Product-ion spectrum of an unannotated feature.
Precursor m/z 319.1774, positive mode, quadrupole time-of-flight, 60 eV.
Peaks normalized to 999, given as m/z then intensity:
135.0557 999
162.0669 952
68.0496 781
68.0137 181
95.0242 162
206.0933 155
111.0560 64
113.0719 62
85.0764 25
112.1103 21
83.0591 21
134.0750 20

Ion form [M+H]+; neutral M computed as 319.1774 - 1.0073 = 318.1701.
We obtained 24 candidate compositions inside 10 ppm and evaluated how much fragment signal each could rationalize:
C9H22N10OS +0.8 ppm, 71%
C16H22N4O3 +2.9 ppm, 99%
C14H19FN8 -4.9 ppm, 87%
C9H19FN10O2 +7.8 ppm, 71%
C21H22N2O -9.7 ppm, 67%
Evidence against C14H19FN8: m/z 206.0933 is matched only by C10H12N3O2+ from C16H22N4O3.
Fragment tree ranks C16H22N4O3 first (+2.9 ppm, RDBE 8).
Reading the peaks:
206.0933 C10H12N3O2+, loss of C6H11NO
162.0669 C8H8N3O+, loss of C8H15NO2
135.0557 C7H7N2O+, loss of C9H16N2O2
111.0560 C5H7N2O+, loss of C11H16N2O2
95.0242 C4H3N2O+, loss of C12H20N2O2
68.0496 C4H6N+, loss of C12H17N3O3
68.0137 C3H2NO+, loss of C13H21N3O2
The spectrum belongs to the C16H22N4O3 compound CC(C)CC1C(=O)NCCN1C(=O)c1cc(=O)[nH]c(C2CC2)n1.
